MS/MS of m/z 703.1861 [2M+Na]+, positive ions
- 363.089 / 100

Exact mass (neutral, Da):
340.0994
MolecularFormula:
C17H16N4O2S
Precursor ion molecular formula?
C34H32N8NaO4S2+
Which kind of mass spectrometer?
Bruker timsTOF Pro 2
CE:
20 eV
CCS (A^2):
257.6
